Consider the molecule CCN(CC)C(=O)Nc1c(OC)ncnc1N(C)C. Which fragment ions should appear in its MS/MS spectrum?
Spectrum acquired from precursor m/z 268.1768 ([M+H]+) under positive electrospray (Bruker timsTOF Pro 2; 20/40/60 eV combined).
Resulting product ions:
98.072(2) C4H8N3+ / 100.076(8) C5H10NO+ / 151.053(19) / 167.094(3) C7H11N4O+ / 179.057(3) C7H7N4O2+ / 180.065(15) C7H8N4O2+ / 195.089(100) C8H11N4O2+ / 268.177(3) C12H22N5O2+
Ion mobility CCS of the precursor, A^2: 160.3
